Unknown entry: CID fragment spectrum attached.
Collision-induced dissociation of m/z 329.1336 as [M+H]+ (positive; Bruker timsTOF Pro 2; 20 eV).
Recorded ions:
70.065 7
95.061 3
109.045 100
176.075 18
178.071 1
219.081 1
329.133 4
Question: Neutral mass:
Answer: 328.1257
Question: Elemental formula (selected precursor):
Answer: C15H22FN2O3S+
Question: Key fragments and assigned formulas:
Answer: 176.075 C7H14NO2S+, 109.045 C7H6F+, 95.061 C5H7N2+, 70.065 C4H8N+
Question: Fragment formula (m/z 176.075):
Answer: C7H14NO2S+
Question: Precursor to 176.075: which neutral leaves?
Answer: C8H8FNO
Question: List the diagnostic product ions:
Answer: 109.045 = fluorobenzyl; 70.065 = pyrrolinium (proline/pyrrolidine immonium)
Question: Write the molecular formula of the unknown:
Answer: C15H21FN2O3S
Question: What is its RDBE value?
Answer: 6
Question: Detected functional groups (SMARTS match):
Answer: amide, sulfonamide, benzene ring, pyrrolidine, aryl fluoride
Question: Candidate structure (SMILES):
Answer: CCCS(=O)(=O)N1CCCC1C(=O)NCc1ccc(F)cc1
